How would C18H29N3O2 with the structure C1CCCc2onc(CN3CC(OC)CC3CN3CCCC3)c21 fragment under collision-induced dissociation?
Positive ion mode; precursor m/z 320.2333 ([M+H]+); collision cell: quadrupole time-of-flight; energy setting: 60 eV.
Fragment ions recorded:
strong (>30%): 77.040 91.055 94.066 120.081 177.103
medium (5-30%): 93.071
